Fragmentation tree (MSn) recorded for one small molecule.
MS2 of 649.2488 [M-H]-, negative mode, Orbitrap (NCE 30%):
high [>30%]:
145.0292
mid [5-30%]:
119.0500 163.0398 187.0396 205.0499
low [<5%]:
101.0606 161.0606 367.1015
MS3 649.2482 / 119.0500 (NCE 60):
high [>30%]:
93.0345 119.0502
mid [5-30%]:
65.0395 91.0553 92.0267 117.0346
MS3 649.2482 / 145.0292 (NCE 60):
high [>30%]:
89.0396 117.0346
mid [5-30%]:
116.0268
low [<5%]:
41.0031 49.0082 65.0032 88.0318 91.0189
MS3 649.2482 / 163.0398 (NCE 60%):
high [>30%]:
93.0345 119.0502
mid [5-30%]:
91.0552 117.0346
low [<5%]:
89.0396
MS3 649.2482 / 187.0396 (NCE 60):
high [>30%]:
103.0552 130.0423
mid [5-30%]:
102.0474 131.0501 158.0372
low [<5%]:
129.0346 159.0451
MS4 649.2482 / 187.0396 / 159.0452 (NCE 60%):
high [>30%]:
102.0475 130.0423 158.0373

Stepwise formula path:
C32H41O14-, minus C24H34O13 gives C8H7O-
C32H41O14-, minus C23H36O12 gives C9H5O2-
C32H41O14-, minus C23H34O11 gives C9H7O3-
C32H41O14-, minus C21H34O11 gives C11H7O3-, minus CO gives C10H7O2-
{"formula": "C32H42O14", "class": "Lipids and lipid-like molecules > Prenol lipids > Terpene glycosides", "smiles": "CC(=O)OCC1(O)CCC2C(COC3OC(CO)C(O)C(O)C3OC(=O)C=Cc3ccc(O)cc3)=COC(OC(=O)CC(C)C)C21"}
